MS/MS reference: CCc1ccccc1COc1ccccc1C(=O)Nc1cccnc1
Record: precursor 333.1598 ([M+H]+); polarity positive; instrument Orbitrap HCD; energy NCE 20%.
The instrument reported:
strong (>30%): 121.0397 214.0740 333.1600
medium (5-30%): 95.0604 119.0856 213.1389
